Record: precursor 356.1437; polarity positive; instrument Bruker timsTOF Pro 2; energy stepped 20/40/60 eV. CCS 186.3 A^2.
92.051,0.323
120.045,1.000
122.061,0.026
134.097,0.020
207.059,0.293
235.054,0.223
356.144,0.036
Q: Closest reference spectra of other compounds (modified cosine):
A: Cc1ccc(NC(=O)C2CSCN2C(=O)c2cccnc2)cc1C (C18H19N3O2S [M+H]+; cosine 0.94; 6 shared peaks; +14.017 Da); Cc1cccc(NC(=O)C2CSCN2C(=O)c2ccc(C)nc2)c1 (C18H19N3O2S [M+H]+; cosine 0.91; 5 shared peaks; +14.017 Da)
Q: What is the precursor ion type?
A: [M+H]+
Q: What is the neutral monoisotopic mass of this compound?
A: 355.1354
Q: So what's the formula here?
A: C19H21N3O2S
Q: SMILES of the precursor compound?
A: Cc1cc(NC(=O)C2CSCN2C(=O)c2ccc(C)nc2)ccc1C
